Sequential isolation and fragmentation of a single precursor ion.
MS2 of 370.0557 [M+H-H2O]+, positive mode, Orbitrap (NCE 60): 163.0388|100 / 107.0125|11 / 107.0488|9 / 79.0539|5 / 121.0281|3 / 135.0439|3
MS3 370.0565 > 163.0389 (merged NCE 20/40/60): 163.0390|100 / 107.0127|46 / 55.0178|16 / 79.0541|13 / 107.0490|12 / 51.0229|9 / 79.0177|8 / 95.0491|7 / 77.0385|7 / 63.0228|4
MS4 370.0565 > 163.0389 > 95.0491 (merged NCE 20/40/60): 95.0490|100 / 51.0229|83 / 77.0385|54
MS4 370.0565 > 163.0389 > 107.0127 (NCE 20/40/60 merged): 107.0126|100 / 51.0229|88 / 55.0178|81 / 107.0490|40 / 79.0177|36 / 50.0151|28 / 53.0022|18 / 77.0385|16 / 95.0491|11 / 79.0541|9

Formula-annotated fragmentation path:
C19H16NO3S2+ -(C10H9NS2)-> C9H7O3+ -(C3O2)-> C6H7O+
C19H16NO3S2+ -(C10H9NS2)-> C9H7O3+ -(C3H4O)-> C6H3O2+
formula: C19H17NO4S2
smiles: O=C(NCC(O)(c1ccsc1)c1cccs1)c1cccc2c1OCCO2
